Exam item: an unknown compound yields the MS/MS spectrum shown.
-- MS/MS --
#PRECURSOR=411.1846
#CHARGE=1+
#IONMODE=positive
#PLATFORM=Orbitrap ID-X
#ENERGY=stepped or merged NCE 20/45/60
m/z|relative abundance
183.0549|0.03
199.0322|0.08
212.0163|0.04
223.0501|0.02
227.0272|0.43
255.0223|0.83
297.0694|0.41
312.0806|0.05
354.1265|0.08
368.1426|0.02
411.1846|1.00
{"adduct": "[M+H]+", "formula": "C22H26N4O2S", "smiles": "CC(C)N1C(=O)c2cccnc2Sc2cc(C(=O)N3CCCN(C)CC3)ccc21"}
